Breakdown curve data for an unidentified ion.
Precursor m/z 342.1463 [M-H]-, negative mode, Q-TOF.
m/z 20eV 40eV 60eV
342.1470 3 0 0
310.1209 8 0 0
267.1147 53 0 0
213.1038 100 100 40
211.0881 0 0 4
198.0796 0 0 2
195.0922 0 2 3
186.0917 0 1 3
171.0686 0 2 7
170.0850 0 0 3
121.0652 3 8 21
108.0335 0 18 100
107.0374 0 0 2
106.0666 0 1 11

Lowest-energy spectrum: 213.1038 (C13H13N2O-) on top. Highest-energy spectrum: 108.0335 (C5H4N2O-) on top.
FORMULA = C18H21N3O4
SMILES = COC(=O)NCCC(=O)Nc1cccnc1Oc1cccc(C)c1C
